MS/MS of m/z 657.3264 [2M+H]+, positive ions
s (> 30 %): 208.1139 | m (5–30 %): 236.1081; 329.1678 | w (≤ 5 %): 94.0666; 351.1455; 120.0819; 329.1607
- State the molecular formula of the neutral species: C19H21FN2O2
- Identify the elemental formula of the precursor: C38H43F2N4O4+
- Identify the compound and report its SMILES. CC(C)(F)C(=O)NC(Cc1ccccc1)C(=O)Nc1ccccc1
- Instrument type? Bruker timsTOF Pro 2
- Collision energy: 40 eV
- Collision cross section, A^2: 243.7
